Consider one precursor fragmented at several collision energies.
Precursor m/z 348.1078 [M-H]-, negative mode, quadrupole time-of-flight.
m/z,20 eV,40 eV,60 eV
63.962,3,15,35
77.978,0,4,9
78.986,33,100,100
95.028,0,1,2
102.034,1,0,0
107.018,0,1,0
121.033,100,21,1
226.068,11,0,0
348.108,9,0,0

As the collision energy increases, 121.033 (C4H9O2S-) gives way to 78.986 (CH3O2S-) as the dominant ion.
What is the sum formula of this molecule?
C18H20FNO3S
Predicted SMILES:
CC(C)S(=O)(=O)CC(=O)NC(c1ccccc1)c1cccc(F)c1
Name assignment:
N-[(3-fluorophenyl)(phenyl)methyl]-2-(propane-2-sulfonyl)acetamide
